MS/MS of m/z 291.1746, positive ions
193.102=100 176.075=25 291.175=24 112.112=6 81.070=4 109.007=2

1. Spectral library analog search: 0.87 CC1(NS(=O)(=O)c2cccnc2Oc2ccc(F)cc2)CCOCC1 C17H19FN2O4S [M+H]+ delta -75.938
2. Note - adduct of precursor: [M+H]+
3. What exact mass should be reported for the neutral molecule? 290.1664
4. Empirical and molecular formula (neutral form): C13H26N2O3S
5. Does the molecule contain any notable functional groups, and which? alcohol; sulfonamide; piperidine
6. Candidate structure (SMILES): CC1CC(C)CN(S(=O)(=O)NC2CCC(O)CC2)C1
7. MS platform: Bruker timsTOF Pro 2
8. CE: 20 eV
9. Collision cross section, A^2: 168.1
